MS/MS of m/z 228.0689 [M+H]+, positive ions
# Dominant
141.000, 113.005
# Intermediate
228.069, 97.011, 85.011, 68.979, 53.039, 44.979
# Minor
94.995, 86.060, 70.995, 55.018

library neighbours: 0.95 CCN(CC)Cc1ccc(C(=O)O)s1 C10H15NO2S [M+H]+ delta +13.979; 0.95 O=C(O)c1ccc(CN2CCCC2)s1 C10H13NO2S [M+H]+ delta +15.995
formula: C10H13NO3S
fragments: 141.000 C6H5O2S+; 113.005 C5H5OS+; 97.011 C5H5S+; 85.011 C4H5S+; 53.039 C4H5+
neutral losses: C4H9NO (morpholine) to 141.000
smiles: c1(C(=O)O)ccc(CN2CCOCC2)s1
instrument: Orbitrap ID-X, MSn scans merged into one pseudo-MS2
collision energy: stepped or merged NCE 20/30/40/60
